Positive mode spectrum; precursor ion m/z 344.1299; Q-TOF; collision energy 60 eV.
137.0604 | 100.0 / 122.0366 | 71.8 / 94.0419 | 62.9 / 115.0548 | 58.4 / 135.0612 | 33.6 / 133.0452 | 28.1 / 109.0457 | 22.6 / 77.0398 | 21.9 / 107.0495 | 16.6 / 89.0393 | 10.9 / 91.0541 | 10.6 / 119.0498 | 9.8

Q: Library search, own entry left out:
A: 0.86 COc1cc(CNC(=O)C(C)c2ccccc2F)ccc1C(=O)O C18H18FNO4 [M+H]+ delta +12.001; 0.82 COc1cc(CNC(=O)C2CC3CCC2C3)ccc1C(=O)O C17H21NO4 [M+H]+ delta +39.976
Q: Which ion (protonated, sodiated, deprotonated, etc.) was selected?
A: [M+H]+
Q: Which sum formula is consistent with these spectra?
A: C19H18FNO4
Q: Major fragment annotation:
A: 135.0612 C9H8F+, 133.0452 C9H6F+, 122.0366 C7H6O2+, 115.0548 C9H7+, 109.0457 C7H6F+, 107.0495 C7H7O+, 94.0419 C6H6O+, 91.0541 C7H7+
Q: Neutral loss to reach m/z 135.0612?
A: C10H11NO4
Q: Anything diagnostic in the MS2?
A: 109.0457 = fluorobenzyl, 91.0541 = benzyl/tropylium
Q: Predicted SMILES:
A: COc1cc(CNC(=O)C2(c3ccc(F)cc3)CC2)ccc1C(=O)O
